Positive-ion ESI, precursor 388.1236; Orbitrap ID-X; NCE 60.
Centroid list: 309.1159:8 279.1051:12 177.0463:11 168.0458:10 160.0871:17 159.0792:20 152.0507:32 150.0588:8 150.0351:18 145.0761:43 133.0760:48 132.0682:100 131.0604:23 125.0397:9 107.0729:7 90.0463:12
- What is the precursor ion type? [M+H]+
- Monoisotopic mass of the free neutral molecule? 387.1165
- Which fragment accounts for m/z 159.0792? C9H9N3+
- Interpret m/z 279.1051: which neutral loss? C2H7NO2S
- Formula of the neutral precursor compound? C18H18FN5O2S
- RDBE: 12
- Does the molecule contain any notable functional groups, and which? methoxy, aniline nitrogen, benzene ring, aryl fluoride
- Which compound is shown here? Atuveciclib
- Resolved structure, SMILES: COc1cc(F)ccc1-c1ncnc(Nc2cccc(CS(C)(=N)=O)c2)n1
